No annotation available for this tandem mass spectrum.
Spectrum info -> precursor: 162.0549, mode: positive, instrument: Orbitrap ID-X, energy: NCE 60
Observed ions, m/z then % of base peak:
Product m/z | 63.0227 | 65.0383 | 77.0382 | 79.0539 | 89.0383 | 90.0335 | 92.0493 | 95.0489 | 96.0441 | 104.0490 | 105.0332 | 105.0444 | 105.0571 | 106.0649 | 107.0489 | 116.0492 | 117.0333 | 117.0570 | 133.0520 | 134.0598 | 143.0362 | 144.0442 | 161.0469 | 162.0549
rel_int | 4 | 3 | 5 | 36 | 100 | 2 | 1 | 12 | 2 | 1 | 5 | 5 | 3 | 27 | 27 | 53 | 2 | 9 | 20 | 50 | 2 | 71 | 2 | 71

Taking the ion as [M+H]+, the neutral mass is 162.0549 - 1.0073 = 161.0476 Da.
Of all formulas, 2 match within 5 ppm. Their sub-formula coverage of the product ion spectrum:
C9H7NO2 -0.3 ppm, 99%
C4H8ClN5 +5.0 ppm, 0%
m/z 144.0442 is explained by C9H7NO2 as C9H6NO+; no subformula of C4H8ClN5 matches it.
Top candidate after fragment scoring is C9H7NO2 at -0.3 ppm with RDBE 7.
Explained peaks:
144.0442 C9H6NO+, loss of water (H2O)
134.0598 C8H8NO+, loss of carbon monoxide (CO)
133.0520 C8H7NO+, loss of CHO
117.0570 C8H7N+, loss of CHO2
116.0492 C8H6N+, loss of CH2O2
Matched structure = Jineol, C9H7NO2, Oc1cnc2c(O)cccc2c1
Class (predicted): Organoheterocyclic compounds / Quinolines and derivatives
Anyone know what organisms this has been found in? Scolopendra subspinipes
